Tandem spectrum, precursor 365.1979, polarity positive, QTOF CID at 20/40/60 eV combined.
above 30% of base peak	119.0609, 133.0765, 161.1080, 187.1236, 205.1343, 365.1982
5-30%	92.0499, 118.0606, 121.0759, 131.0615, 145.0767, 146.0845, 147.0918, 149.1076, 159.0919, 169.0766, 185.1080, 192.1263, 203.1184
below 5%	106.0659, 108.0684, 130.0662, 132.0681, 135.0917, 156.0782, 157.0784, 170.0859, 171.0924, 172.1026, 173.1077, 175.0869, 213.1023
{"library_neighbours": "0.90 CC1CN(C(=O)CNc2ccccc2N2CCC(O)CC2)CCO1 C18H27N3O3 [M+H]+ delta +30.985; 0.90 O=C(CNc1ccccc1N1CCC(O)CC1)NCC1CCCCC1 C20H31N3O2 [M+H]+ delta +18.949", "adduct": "[M+H]+", "neutral_mass": "364.1899", "candidate_formulas": "C18H25FN4O3 (-1.2 ppm), C21H24N4O2 (+1.9 ppm), C20H29ClN2O2 (-3.1 ppm), C16H24F4N4O (+5.5 ppm); 50 CHNOPSFCl formulas within 10 ppm", "formula": "C21H24N4O2", "fragments": "205.1343 C12H17N2O+; 161.1080 C10H13N2+; 133.0765 C8H9N2+", "groups": "alcohol; aniline nitrogen; benzene ring; piperidine", "smiles": "Cc1cccc(-c2noc(CNc3ccccc3N3CCC(O)CC3)n2)c1", "name": "1-[2-({[3-(3-methylphenyl)-1,2,4-oxadiazol-5-yl]methyl}amino)phenyl]piperidin-4-ol"}
